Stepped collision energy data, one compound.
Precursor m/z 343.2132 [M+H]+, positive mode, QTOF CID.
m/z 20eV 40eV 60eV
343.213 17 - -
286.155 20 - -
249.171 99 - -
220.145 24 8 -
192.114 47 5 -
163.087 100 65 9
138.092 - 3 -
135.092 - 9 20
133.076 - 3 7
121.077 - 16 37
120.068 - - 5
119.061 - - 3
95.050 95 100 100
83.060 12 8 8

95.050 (C6H7O+) becomes the base peak at high energy, while 163.087 (C9H11N2O+) holds that role at low energy.
1. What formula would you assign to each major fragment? 286.155 C16H20N3O2+; 249.171 C13H21N4O+; 220.145 C12H18N3O+; 192.114 C10H14N3O+; 163.087 C9H11N2O+; 135.092 C8H11N2+; 121.077 C7H9N2+; 95.050 C6H7O+
2. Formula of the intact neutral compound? C19H26N4O2
3. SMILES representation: Cc1ccc(CNCC2CCC(=O)N(C3CC3)C2c2nccn2C)o1
